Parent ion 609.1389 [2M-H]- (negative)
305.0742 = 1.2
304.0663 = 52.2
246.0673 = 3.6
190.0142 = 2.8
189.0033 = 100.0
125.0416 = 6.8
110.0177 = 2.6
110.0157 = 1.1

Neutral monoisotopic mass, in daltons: 305.0733. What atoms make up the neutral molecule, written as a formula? C12H16FNO5S. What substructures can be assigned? carboxylic acid; methoxy; sulfonamide; benzene ring; aryl fluoride. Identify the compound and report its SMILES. CCCN(CC(=O)O)S(=O)(=O)c1ccc(OC)c(F)c1. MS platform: Bruker timsTOF Pro 2. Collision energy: 40 eV. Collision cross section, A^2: 224.3.
